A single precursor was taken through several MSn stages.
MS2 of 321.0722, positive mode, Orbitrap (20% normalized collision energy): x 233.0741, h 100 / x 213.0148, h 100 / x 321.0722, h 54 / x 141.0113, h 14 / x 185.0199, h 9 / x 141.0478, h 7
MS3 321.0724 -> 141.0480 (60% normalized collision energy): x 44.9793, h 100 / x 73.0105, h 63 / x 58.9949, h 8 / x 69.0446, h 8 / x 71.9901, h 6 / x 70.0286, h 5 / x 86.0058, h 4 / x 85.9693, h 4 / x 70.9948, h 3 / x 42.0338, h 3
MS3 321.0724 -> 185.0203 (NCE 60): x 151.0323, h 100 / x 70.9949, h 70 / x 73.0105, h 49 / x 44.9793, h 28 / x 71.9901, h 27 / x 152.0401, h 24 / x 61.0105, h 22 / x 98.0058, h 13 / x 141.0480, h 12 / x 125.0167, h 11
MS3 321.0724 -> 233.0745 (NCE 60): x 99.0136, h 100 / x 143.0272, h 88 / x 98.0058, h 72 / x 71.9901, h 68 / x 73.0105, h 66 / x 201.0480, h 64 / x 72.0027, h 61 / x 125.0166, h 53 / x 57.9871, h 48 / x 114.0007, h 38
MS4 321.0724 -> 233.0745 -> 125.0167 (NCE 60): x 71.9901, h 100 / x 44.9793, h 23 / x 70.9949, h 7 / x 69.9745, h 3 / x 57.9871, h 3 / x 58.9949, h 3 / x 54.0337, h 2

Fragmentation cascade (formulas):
C15H17N2O2S2+ -(C9H8O2S)-> C6H9N2S+
C15H17N2O2S2+ -(C8H8O2)-> C7H9N2S2+
C15H17N2O2S2+ -(C3H4OS)-> C12H13N2OS+ -(C7H8O)-> C5H5N2S+
1. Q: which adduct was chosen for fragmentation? [M+H]+
2. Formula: C15H16N2O2S2
3. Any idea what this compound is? 2-(2-methoxyphenyl)-5-methyl-3-(5-methyl-1,3-thiazol-2-yl)-1,3-thiazolidin-4-one
4. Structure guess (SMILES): COc1ccccc1C1SC(C)C(=O)N1c1ncc(C)s1
